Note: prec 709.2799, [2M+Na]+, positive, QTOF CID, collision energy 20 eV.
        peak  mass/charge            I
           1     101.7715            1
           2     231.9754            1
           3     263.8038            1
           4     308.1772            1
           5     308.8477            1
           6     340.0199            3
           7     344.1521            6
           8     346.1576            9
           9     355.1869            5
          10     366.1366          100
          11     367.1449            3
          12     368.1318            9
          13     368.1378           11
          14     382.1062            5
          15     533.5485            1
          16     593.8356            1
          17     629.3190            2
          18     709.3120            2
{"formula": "C19H22ClN3O"}
